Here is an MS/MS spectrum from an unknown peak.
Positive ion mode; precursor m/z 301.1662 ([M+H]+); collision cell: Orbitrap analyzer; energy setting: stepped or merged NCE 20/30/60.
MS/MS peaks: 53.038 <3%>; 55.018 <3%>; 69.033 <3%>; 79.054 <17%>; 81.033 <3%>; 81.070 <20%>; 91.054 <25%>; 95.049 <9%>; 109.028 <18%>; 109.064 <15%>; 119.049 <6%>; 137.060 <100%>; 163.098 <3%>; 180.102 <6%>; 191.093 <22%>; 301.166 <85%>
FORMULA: C16H20N4O2
SMILES: C1CN(C(=O)c2occc2C(C)C)CCN1c1cccnn1
